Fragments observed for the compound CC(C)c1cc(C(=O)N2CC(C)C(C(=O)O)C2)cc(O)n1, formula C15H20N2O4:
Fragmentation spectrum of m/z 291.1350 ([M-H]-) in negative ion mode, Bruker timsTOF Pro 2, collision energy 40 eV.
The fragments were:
high: 108.0830; 136.0778. mid: 247.1469.
